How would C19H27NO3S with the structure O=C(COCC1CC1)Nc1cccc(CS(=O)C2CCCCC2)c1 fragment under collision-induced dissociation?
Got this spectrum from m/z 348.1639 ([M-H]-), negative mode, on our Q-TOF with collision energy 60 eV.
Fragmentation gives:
mz,intensity
71.0503,3
105.0585,70
116.0495,8
132.0453,100
134.0611,25
136.0214,3
144.0464,6
146.0623,7
162.0534,4
217.1109,22
217.1172,7
Ion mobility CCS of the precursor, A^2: 187.6
